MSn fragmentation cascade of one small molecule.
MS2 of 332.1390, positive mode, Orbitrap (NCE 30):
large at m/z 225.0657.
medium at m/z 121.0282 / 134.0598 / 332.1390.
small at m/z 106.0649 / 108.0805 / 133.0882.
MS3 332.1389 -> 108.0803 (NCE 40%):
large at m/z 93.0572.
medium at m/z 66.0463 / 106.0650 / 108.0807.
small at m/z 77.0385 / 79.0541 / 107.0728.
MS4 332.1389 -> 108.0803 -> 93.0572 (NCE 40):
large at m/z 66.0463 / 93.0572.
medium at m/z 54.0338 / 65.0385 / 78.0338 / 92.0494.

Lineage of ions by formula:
C20H18N3O2+ -(C13H8N2O2)-> C7H10N+ -(CH3)-> C6H7N+
Question: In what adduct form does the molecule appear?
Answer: [M+H]+
Question: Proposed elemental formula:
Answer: C20H17N3O2
Question: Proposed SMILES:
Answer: CN(C(=O)c1ccc(NC(=O)c2ccncc2)cc1)c1ccccc1
Question: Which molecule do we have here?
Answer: N-{4-[(methylanilino)carbonyl]phenyl}isonicotinamide
